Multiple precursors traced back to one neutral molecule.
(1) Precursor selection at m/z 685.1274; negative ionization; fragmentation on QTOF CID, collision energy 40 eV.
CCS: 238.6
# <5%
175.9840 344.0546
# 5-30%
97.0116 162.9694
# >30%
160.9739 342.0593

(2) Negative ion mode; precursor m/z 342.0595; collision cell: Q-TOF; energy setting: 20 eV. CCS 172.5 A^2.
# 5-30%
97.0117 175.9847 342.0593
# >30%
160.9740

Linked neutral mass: 343.0673 from 685.1274 as [2M-H]-, 343.0668 from 342.0595 as [M-H]-
Which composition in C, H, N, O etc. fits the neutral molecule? C13H17N3O4S2
Main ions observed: from the [2M-H]- precursor, 160.9739 C5H5O2S2-; 97.0116 C5H5S-
Inferred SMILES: Cc1ccsc1S(=O)(=O)NC(C(=O)O)c1c(C)nn(C)c1C
